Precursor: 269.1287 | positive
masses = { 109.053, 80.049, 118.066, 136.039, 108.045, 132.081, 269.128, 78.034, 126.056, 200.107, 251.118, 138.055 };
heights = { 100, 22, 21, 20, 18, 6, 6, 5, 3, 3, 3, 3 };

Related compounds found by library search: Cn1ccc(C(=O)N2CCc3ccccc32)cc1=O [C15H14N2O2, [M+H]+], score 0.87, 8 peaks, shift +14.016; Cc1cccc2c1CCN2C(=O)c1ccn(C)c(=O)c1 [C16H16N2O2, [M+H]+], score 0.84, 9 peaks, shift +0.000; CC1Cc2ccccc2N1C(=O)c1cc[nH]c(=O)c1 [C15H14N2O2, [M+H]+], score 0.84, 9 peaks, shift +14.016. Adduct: [M+H]+. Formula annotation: C16H16N2O2. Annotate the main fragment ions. 118.066 C8H8N+, 109.053 C6H7NO+, 80.049 C5H6N+. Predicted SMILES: c1cc(C(=O)N2c3ccccc3CC2C)cc(=O)n1C. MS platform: Bruker timsTOF Pro 2. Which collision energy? 40 eV. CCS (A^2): 165.9.
